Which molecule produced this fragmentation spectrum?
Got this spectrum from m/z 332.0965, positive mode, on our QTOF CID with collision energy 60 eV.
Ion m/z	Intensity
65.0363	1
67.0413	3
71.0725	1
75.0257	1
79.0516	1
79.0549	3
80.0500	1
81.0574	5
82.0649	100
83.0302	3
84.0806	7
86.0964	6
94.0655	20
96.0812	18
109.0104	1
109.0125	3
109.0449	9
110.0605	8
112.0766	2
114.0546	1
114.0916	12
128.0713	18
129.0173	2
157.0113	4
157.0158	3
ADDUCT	[M+H]+
FRAGMENTS	128.0713 C6H10NO2+, 94.0655 C6H8N+, 82.0649 C5H8N+
FORMULA	C14H18FNO5S
GROUPS	carboxylic acid, sulfonamide, benzene ring, morpholine, aryl fluoride
SMILES	Cc1ccc(S(=O)(=O)N2CC(C)(C)OCC2C(=O)O)cc1F
